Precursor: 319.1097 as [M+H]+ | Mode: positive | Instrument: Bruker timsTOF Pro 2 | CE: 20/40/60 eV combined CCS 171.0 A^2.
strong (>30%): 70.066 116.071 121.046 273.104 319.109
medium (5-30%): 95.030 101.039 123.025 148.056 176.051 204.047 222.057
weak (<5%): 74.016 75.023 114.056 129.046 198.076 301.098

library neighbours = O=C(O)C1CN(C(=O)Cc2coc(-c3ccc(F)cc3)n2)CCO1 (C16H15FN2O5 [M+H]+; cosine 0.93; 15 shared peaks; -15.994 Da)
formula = C16H15FN2O4
fragments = 273.104 C15H14FN2O2+; 204.047 C11H7FNO2+; 176.051 C10H7FNO+; 148.056 C9H7FN+; 116.071 C5H10NO2+; 95.030 C6H4F+; 75.023 C6H3+; 70.066 C4H8N+
diagnostic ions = 70.066 = pyrrolinium (proline/pyrrolidine immonium)
smiles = O=C(O)C1CCCN1C(=O)Cc1coc(-c2ccc(F)cc2)n1
